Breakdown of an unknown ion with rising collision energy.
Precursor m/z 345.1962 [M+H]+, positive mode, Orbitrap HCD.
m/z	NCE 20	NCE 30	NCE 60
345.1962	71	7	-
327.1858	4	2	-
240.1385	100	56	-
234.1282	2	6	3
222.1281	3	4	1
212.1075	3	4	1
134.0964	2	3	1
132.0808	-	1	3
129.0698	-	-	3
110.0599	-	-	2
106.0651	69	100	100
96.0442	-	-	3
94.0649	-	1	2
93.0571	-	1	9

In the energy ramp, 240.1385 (C16H18NO+) starts as the base peak and 106.0651 (C7H8N+) ends as it.
1. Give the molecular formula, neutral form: C23H24N2O
2. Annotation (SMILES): CC(CCc1ccccn1)(CCc1ccccn1)C(=O)c1ccccc1
